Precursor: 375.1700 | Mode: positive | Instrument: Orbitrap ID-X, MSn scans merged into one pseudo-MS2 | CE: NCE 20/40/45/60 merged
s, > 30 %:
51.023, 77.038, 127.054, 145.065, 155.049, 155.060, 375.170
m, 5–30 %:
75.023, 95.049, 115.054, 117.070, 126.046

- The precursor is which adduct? [M+H]+
- Which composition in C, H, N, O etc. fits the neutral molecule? C23H22N2O3
- Give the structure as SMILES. O(C)c1cc(NC(=O)c2cccc3ccccc23)ccc1N1CCCCC1=O
